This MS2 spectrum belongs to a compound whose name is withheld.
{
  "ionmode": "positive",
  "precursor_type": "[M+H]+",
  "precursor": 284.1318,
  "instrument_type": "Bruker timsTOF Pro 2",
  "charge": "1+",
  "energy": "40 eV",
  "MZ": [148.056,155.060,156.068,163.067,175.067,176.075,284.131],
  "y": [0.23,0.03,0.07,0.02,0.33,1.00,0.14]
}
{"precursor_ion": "C15H15FN5+", "formula": "C15H14FN5", "smiles": "Cc1ccnc(NCc2ccc(-n3ccnc3)c(F)c2)n1"}
